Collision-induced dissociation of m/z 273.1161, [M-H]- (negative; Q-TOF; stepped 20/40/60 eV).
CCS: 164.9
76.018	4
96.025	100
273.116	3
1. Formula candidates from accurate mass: C14H15FN4O (+1.4 ppm), C12H20FN2O2P (-4.6 ppm), C13H20ClFN2O (-5.3 ppm), C15H24Cl2 (-7.8 ppm); 21 CHNOPSFCl formulas within 10 ppm
2. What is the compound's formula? C14H15FN4O
3. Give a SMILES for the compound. O=C(NCC1CCn2ccnc2C1)c1ccncc1F
